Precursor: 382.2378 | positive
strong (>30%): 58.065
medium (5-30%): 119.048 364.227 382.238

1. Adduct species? [M+H]+
2. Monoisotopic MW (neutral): 381.2304
3. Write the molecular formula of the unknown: C24H31NO3
4. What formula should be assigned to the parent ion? C24H32NO3+
5. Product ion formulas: 364.227 C24H30NO2+, 119.048 C8H7O+, 58.065 C3H8N+
6. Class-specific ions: 58.065 = dimethyliminium
7. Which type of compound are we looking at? Phenylpropanoids and polyketides / Depsides and depsidones
8. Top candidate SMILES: Cc1ccc(C(=O)Oc2ccc(C(CN(C)C)C3(O)CCCCC3)cc2)cc1
9. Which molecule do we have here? Ansofaxine
10. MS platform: Orbitrap ID-X
11. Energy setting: NCE 20%
